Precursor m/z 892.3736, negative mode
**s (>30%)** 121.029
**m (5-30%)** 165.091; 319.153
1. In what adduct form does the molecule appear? [M+HCOO]-
2. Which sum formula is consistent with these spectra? C46H57NO14
3. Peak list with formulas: 319.153 C18H23O5-, 165.091 C10H13O2-, 121.029 C7H5O2-
4. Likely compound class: Prenol lipids
5. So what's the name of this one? Taxol C
6. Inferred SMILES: CCCCCC(=O)NC(c1ccccc1)C(O)C(=O)OC1CC2(O)C(OC(=O)c3ccccc3)C3C4(OC(C)=O)COC4CC(O)C3(C)C(=O)C(OC(C)=O)C(=C1C)C2(C)C
7. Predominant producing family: Taxaceae
8. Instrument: Orbitrap ID-X
9. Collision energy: NCE 60%
